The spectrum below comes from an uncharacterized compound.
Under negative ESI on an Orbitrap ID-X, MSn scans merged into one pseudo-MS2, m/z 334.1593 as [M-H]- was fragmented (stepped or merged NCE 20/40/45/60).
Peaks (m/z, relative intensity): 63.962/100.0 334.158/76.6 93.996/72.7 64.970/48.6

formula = C17H25N3O2S
smiles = O=S(=O)(CCc1ccc2[nH]cc(C3CCN(C)CC3)c2c1)NC
name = naratriptan
